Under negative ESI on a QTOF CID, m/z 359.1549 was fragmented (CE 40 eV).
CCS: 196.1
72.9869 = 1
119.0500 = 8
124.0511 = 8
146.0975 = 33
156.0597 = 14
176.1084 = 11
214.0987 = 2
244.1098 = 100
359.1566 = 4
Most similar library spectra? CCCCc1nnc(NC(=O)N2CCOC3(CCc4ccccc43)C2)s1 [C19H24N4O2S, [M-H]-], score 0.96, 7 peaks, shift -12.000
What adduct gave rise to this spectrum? [M-H]-
Monoisotopic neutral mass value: 360.1620
What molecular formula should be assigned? C18H24N4O2S
Write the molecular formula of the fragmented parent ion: C18H23N4O2S-
Major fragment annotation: 176.1084 C11H14NO-; 156.0597 C6H10N3S-; 146.0975 C10H12N-
What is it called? N-(5-butyl-1,3,4-thiadiazol-2-yl)-2-methyl-2-phenylmorpholine-4-carboxamide
Predicted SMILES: CCCCc1nnc(NC(=O)N2CCOC(C)(c3ccccc3)C2)s1
